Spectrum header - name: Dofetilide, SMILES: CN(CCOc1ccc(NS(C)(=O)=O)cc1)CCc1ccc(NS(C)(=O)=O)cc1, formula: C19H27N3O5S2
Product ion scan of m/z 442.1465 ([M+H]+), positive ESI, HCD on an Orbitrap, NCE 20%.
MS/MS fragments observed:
# Dominant, over 30%
442.1470 255.1161 198.0583
# Intermediate, 5 to 30%
245.0955 179.1180 119.0730
# Minor, up to 5%
257.0952
